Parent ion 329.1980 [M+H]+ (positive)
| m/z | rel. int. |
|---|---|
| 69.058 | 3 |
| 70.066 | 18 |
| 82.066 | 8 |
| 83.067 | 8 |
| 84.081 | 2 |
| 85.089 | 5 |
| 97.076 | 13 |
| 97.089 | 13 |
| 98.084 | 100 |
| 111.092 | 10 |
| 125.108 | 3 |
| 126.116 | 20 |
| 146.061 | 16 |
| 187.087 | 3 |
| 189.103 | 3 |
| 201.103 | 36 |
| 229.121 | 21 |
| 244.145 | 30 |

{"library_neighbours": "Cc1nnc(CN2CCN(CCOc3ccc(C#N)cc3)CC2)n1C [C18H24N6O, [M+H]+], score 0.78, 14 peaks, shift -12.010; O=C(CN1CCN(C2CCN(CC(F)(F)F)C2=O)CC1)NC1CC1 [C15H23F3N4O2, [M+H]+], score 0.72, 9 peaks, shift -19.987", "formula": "C18H24N4O2", "smiles": "N#Cc1ccccc1OCCN1CCN(CC(=O)NC2CC2)CC1", "name": "2-{4-[2-(2-cyanophenoxy)ethyl]piperazin-1-yl}-N-cyclopropylacetamide", "instrument": "Bruker timsTOF Pro 2", "collision_energy": "40 eV", "ccs": "179.2"}
